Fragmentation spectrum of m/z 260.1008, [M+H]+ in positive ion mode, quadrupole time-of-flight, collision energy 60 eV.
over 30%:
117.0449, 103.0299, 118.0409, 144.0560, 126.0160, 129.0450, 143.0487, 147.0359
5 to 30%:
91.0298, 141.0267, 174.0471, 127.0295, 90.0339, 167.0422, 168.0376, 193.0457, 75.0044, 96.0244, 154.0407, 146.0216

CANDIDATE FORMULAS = C6H18FN5OS2 (-0.6 ppm), C11H12F3N3O (+1.1 ppm), C7H19FN3O2PS (+6.0 ppm); 19 CHNOPSFCl formulas within 10 ppm
FORMULA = C11H12F3N3O
SMILES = FC(F)(F)c1ccc(C#N)c(N(CC)CCO)n1
